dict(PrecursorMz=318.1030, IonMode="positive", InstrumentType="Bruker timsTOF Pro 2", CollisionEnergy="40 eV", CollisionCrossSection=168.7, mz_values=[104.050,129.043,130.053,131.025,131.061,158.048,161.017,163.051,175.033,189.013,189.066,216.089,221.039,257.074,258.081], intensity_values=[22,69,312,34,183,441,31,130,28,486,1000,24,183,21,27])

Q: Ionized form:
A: [M+H]+
Q: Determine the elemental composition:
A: C14H15N5O2S
Q: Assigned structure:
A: CCc1nnc(SCc2cn3cccc(C(=O)OC)c3n2)[nH]1
